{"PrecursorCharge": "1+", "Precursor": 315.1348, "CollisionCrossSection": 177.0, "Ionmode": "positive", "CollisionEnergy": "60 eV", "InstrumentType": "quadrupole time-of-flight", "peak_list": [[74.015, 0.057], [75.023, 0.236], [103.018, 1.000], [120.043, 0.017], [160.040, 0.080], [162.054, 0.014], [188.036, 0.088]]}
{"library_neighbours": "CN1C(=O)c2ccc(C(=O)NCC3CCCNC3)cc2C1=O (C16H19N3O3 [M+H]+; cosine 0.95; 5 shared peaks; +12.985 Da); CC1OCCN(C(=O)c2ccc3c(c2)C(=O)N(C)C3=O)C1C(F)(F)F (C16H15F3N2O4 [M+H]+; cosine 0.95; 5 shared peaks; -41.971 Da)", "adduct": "[M+H-H2O]+", "candidate_formulas": "C9H22ClFN6O4 (+1.7 ppm), C17H20N2O5 (+2.6 ppm), C15H25FN2OS2 (-3.4 ppm), C20H25ClS (+4.6 ppm), C22H20O3 (-9.5 ppm); 59 CHNOPSFCl formulas within 10 ppm", "formula": "C17H20N2O5", "rdbe": "9", "smiles": "CCC(CC)(CNC(=O)c1ccc2c(c1)C(=O)N(C)C2=O)C(=O)O", "name": "2-ethyl-2-{[(2-methyl-1,3-dioxo-2,3-dihydro-1H-isoindol-5-yl)formamido]methyl}butanoic acid"}
